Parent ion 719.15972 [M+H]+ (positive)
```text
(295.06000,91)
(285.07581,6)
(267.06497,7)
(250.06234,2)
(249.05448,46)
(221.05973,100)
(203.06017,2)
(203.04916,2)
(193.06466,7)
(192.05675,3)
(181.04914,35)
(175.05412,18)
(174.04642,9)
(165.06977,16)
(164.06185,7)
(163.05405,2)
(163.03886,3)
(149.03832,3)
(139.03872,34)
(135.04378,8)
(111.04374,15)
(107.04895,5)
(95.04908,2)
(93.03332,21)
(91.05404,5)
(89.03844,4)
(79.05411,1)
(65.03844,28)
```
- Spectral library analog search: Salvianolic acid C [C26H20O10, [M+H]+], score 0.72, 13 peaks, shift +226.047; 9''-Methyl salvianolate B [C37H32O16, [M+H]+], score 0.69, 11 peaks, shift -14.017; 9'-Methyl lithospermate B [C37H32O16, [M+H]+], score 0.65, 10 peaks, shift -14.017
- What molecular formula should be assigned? C36H30O16
- Substructure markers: 107.04895 = hydroxybenzyl, 91.05404 = benzyl/tropylium
- What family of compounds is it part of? Aryltetralin lignans
- NP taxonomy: Shikimates and Phenylpropanoids; Lignans; Neolignans
- Best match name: Rabdosiin
- Give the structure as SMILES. c1cc(C2c3cc(O)c(O)cc3C=C(C(=O)OC(Cc3ccc(O)c(O)c3)C(=O)O)C2C(=O)OC(Cc2ccc(O)c(O)c2)C(=O)O)cc(O)c1O
- MS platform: Orbitrap ID-X, MSn scans merged into one pseudo-MS2
- CE: merged NCE 15/20/40/60
